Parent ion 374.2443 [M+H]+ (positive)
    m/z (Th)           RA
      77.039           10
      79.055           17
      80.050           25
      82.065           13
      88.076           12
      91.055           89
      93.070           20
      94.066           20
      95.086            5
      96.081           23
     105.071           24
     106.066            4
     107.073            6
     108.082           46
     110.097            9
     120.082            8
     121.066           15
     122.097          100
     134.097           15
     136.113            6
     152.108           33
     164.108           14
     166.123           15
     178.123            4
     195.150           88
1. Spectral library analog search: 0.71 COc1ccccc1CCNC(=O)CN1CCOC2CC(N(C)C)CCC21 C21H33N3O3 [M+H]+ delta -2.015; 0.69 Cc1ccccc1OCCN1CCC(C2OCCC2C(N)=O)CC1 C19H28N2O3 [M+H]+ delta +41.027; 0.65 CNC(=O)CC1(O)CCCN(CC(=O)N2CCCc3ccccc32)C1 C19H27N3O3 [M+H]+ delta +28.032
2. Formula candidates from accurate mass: C21H31N3O3 (+1.3 ppm), C18H35ClF3NO (+2.9 ppm), C11H32FN9O2S (-3.6 ppm), C19H28FN7 (-5.4 ppm), C18H35N3O3S (-7.7 ppm); 29 CHNOPSFCl formulas within 10 ppm
3. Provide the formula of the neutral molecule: C21H31N3O3
4. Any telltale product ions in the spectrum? 91.055 = benzyl/tropylium
5. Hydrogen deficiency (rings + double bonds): 8
6. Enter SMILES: C(=O)(CN1CC2(CCNCC2)C2COCC21)N(C)Cc1ccccc1OC
7. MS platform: Bruker timsTOF Pro 2
8. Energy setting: 60 eV
9. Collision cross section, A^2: 190.5
